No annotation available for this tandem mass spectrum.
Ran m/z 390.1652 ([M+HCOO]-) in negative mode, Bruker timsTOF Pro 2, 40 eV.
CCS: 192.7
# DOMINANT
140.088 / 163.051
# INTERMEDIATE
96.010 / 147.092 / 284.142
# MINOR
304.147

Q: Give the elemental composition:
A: C16H22F3N3O2
Q: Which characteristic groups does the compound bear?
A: amide; trifluoromethyl
Q: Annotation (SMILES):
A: O=C(CCc1nc(C2CC2)no1)NC1CCCCC1CC(F)(F)F
